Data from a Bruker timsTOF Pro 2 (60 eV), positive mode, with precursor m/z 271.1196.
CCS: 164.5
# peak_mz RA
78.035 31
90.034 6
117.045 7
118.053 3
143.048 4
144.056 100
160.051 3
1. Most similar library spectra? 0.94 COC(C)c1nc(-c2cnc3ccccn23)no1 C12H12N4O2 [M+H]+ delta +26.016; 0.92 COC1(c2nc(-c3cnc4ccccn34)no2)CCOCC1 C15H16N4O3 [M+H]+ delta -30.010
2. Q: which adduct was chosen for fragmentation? [M+H]+
3. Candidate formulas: C6H16ClFN8O (+1.3 ppm), C14H14N4O2 (+2.4 ppm), C10H22O6S (-5.1 ppm), C9H20FN2O4P (-8.0 ppm); 21 CHNOPSFCl formulas within 10 ppm
4. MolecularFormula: C14H14N4O2
5. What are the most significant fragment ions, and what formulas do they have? 118.053 C7H6N2+, 117.045 C7H5N2+
6. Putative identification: 5-[cyclopropyl(methoxy)methyl]-3-{imidazo[1,2-a]pyridin-3-yl}-1,2,4-oxadiazole
7. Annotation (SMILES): COC(c1nc(-c2cnc3ccccn23)no1)C1CC1
